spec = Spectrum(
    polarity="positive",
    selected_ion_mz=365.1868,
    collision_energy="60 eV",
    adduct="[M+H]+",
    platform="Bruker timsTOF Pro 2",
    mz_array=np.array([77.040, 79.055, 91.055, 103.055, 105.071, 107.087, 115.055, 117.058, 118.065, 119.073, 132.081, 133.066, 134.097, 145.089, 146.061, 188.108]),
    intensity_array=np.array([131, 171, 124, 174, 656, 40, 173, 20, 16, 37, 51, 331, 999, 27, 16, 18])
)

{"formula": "C22H24N2O3", "groups": "amide, lactam, alcohol, benzene ring", "name": "1-(2,3-dimethylphenyl)-N-(2-hydroxy-2,3-dihydro-1H-inden-1-yl)-5-oxopyrrolidine-3-carboxamide", "smiles": "Cc1cccc(N2CC(C(=O)NC3c4ccccc4CC3O)CC2=O)c1C"}
